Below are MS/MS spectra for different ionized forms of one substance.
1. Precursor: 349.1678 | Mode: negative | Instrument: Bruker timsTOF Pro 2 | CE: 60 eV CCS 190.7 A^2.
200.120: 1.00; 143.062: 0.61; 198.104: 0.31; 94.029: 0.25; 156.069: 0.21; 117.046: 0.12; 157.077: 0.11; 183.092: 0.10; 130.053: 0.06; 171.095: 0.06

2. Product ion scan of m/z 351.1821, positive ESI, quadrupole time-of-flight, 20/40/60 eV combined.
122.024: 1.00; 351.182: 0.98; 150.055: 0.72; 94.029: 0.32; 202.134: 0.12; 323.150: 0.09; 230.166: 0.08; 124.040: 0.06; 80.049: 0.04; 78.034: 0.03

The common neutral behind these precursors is 350.1751 from 349.1678 as [M-H]-, 350.1748 from 351.1821 as [M+H]+.
Q: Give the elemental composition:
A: C20H22N4O2
Q: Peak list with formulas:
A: from the [M+H]+ precursor, 323.150 C18H19N4O2+; 202.134 C12H16N3+; 150.055 C8H8NO2+; 122.024 C6H4NO2+; 94.029 C5H4NO+
Q: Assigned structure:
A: c12ccccc1[nH]c(C1CCN(C(=O)c3cccnc3OCC)CC1)n2
Q: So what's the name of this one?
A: 2-[1-(2-ethoxypyridine-3-carbonyl)piperidin-4-yl]-1H-1,3-benzodiazole
